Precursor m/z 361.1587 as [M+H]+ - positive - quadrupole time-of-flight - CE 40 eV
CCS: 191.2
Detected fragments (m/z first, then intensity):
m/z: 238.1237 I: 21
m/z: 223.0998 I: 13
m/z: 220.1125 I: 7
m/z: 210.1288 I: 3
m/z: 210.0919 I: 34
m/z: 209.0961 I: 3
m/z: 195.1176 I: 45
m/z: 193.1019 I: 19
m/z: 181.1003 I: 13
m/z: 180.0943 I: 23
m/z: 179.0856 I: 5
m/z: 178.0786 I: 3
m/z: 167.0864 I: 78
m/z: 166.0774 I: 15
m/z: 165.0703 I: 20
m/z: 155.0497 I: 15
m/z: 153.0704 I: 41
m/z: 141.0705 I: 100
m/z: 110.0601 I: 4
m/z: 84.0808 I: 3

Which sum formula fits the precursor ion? C19H25N2O3S+. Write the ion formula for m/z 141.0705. C11H9+. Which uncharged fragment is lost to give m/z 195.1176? C4H10N2O3S. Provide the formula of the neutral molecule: C19H24N2O3S. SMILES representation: CS(=O)(=O)CCNC(=O)N1CCC(c2cccc3ccccc23)CC1.
